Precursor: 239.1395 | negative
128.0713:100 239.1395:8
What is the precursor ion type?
[M-H]-
Formula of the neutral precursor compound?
C12H20N2O3
Canonical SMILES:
O=C(O)C1CCCN(C(=O)NC2CCCC2)C1
Which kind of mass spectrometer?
Orbitrap ID-X, MSn scans merged into one pseudo-MS2
CE:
NCE 15/20/40/60 merged
